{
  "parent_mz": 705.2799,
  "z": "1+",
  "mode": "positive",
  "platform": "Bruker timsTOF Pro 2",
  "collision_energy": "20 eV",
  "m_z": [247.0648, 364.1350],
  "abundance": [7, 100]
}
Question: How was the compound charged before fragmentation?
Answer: [2M+Na]+
Question: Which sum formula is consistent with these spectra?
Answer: C20H23NO2S
Question: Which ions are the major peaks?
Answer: 364.1350 C20H23NNaO2S+
